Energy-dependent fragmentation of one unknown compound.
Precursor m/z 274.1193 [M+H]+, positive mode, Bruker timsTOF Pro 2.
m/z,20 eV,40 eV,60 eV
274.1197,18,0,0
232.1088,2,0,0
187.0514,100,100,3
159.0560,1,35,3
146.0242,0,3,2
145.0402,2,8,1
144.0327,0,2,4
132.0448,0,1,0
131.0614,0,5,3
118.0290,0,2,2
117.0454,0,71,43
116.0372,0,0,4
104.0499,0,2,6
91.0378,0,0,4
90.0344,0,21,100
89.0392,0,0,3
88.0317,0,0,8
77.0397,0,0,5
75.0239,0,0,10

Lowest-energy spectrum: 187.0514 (C10H7N2O2+) on top. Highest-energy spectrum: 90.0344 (C6H4N+) on top.
FORMULA	C14H15N3O3
SMILES	Cc1nc(-c2cccc(C(=O)N3CCOCC3)c2)no1
NAME	4-[3-(5-methyl-1,2,4-oxadiazol-3-yl)benzoyl]morpholine
